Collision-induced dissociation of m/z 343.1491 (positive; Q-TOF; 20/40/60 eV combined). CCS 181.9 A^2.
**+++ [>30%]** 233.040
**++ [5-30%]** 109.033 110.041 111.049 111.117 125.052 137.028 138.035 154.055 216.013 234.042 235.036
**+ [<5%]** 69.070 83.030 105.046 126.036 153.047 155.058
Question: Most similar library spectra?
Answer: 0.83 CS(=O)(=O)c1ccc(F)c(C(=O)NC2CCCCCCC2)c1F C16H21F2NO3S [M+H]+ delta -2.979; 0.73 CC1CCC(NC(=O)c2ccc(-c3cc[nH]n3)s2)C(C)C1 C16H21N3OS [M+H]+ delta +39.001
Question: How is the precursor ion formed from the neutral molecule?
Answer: [M+H]+
Question: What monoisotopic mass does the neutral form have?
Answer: 342.1413
Question: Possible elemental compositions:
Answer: C16H23FN2O3S (+1.4 ppm), C13H21F3N2O5 (+4.6 ppm), C16H20F2N2O4 (+7.9 ppm); 64 CHNOPSFCl formulas within 10 ppm
Question: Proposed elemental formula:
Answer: C16H23FN2O3S
Question: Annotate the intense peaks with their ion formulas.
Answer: 216.013 C8H7FNO3S+, 125.052 C6H6FN2+, 111.117 C8H15+, 110.041 C6H5FN+, 69.070 C5H9+
Question: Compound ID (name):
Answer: 4-fluoro-3-methanesulfonamido-N-(1-methylcycloheptyl)benzamide
Question: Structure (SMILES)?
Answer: CC1(NC(=O)c2ccc(F)c(NS(C)(=O)=O)c2)CCCCCC1
